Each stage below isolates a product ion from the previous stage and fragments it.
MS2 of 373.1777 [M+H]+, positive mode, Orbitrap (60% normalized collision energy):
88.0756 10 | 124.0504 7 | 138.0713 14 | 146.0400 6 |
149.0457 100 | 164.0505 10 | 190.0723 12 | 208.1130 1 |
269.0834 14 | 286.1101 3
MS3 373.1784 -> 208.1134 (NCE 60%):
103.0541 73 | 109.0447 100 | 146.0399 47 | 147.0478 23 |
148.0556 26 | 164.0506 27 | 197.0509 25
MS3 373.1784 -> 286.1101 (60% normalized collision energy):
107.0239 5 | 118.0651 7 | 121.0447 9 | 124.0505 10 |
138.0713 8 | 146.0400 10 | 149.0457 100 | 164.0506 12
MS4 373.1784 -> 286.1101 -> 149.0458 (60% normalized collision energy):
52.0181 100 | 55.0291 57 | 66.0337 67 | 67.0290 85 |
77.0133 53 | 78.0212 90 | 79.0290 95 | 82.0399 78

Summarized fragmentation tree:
C18H22FN6O2+ -(C6H7N5O)-> C12H15FNO+
C18H22FN6O2+ -(C4H9NO)-> C14H13FN5O+ -(C8H8FN)-> C6H5N4O+
Q: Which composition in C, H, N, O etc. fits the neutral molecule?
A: C18H21FN6O2
Q: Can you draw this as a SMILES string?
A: Cn1ncc2c(=O)[nH]c(NCC(c3ccc(F)cc3)N3CCOCC3)nc21
